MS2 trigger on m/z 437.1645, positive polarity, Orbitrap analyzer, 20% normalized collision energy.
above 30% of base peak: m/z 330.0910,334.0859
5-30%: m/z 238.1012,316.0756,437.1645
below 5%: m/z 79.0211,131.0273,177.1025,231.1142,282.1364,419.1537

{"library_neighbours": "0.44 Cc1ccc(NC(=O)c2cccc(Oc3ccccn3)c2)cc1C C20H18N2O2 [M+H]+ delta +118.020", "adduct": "[M+H]+", "formula": "C23H24N4O3S", "fragments": "419.1537 C23H23N4O2S+; 330.0910 C16H16N3O3S+", "neutral_losses": "H2O (water) to 419.1537", "smiles": "Cc1ccc(NC(=O)c2cnc(SCC(=O)NCc3ccccc3)n(C)c2=O)cc1C"}
